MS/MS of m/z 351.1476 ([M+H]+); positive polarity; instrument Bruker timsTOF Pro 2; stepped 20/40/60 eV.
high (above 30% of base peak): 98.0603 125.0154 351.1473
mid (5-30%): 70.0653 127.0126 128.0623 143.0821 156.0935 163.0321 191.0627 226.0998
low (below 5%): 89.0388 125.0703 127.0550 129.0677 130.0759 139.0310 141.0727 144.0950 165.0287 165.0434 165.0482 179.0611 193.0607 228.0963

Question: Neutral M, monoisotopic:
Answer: 350.1397
Question: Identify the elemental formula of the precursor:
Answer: C18H24ClN2O3+
Question: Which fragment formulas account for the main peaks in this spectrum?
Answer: 163.0321 C10H8Cl+; 125.0154 C7H6Cl+; 98.0603 C5H8NO+
Question: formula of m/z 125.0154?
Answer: C7H6Cl+
Question: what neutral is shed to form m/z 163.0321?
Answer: C8H16N2O3
Question: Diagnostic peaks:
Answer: 125.0154 = chlorobenzyl
Question: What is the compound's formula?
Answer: C18H23ClN2O3
Question: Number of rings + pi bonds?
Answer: 8
Question: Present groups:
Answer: amide; lactam; benzene ring; aryl chloride
Question: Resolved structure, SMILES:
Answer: O=C1CCCC(C(=O)NCC2(c3ccc(Cl)cc3)CCOCC2)N1
